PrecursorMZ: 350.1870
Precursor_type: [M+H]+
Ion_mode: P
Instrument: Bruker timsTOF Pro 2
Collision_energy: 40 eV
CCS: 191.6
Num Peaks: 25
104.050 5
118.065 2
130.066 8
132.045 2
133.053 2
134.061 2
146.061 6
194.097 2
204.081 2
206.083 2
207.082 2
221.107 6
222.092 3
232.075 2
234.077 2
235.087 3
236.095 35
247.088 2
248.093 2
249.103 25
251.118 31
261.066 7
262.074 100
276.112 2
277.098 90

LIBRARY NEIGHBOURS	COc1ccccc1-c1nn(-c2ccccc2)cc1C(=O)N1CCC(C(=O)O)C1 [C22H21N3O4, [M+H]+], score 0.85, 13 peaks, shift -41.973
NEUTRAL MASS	349.1790
FORMULA	C21H23N3O2
GROUPS	amide; methoxy; benzene ring; pyrazole
SMILES	CCC(C)NC(=O)c1cn(-c2ccccc2)nc1-c1ccccc1OC
